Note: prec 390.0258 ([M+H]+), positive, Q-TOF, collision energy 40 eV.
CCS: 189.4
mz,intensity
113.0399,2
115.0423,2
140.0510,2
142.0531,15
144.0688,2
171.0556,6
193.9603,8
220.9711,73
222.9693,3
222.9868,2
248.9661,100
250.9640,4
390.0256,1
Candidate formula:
C17H13BrFN3O2
Structure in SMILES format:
COc1ccc(F)c(NC(=O)c2cccc(-n3cc(Br)cn3)c2)c1
Proper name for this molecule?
3-(4-bromo-1H-pyrazol-1-yl)-N-(2-fluoro-5-methoxyphenyl)benzamide
